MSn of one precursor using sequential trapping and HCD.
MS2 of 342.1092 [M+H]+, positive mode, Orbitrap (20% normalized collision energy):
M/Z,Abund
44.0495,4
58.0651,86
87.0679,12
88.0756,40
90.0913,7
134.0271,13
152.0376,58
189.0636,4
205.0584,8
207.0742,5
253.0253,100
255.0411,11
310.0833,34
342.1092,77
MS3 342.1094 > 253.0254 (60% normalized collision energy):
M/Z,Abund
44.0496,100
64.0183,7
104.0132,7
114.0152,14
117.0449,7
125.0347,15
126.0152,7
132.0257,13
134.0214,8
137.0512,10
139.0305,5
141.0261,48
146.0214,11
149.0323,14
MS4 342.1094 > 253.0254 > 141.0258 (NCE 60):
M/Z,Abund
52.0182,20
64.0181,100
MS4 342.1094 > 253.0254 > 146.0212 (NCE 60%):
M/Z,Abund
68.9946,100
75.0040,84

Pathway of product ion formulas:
C12H19F3N3O3S+ -(C4H11NO)-> C8H8F3N2O2S+ -(C2H5FO2S)-> C6H3F2N2+
C12H19F3N3O3S+ -(C4H11NO)-> C8H8F3N2O2S+ -(C2H5NO2S)-> C6H3F3N+
- Predicted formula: C12H18F3N3O3S
- Output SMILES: CCNc1ncc(S(=O)(=O)N(C)CCOC)cc1C(F)(F)F
